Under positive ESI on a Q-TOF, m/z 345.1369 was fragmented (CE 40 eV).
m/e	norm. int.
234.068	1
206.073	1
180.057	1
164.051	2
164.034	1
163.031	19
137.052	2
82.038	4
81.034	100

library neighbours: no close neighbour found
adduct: [M+H]+
neutral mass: 344.1285
formula: C17H17FN4O3
smiles: CC(NC(=O)N(C)Cc1ccco1)c1nc(-c2ccc(F)cc2)no1
